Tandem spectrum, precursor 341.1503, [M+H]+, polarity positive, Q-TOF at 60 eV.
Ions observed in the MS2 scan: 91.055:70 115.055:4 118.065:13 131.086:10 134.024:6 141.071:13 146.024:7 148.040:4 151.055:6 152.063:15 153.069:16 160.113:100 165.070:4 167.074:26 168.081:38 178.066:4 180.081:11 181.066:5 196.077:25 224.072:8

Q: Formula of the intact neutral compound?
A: C19H20N2O4
Q: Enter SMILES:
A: O=C(O)c1cc(NC(=O)C(c2ccccc2)N2CCCC2)ccc1O
